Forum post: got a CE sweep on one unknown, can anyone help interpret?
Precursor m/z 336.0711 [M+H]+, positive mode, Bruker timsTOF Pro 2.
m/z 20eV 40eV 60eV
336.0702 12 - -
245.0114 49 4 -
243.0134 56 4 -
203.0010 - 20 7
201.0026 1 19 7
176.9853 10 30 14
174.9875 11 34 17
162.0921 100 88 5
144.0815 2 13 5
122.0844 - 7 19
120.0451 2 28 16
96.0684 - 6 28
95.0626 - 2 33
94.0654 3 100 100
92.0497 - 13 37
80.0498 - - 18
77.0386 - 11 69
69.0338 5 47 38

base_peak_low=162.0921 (C10H12NO+); base_peak_high=94.0654 (C6H8N+)
FORMULA: C15H18BrN3O
SMILES: Cc1nn(C(C)CC(=O)Nc2ccccc2)c(C)c1Br
NAME: 3-(4-bromo-3,5-dimethyl-1H-pyrazol-1-yl)-N-phenylbutanamide
